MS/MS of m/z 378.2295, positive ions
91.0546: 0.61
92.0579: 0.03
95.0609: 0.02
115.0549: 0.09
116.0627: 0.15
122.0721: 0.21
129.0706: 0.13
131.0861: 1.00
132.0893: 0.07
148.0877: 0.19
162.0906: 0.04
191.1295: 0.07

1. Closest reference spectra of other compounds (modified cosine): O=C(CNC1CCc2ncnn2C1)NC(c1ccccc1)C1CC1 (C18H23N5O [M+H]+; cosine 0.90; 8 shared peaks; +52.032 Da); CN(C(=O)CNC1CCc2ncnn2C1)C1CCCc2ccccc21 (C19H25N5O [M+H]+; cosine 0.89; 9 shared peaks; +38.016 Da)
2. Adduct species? [M+H]+
3. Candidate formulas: C19H28FN5O2 (-1.3 ppm), C22H27N5O (+1.8 ppm), C20H32N3O2P (-2.6 ppm), C17H27F4N5 (+5.2 ppm), C21H31NO5 (+5.3 ppm); 32 CHNOPSFCl formulas within 10 ppm
4. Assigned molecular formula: C22H27N5O
5. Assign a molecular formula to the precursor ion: C22H28N5O+
6. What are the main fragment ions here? 148.0877 C8H10N3+, 131.0861 C10H11+, 122.0721 C6H8N3+, 116.0627 C9H8+, 91.0546 C7H7+
7. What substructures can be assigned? lactam; tertiary amine; benzene ring; piperazine
8. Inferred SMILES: O=C1C(N2CCN(c3cnccn3)CC2)CCN1C1CCCc2ccccc21
9. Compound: 3-[4-(pyrazin-2-yl)piperazin-1-yl]-1-(1,2,3,4-tetrahydronaphthalen-1-yl)pyrrolidin-2-one
10. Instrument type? Bruker timsTOF Pro 2
11. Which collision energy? 60 eV
12. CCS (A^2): 197.0
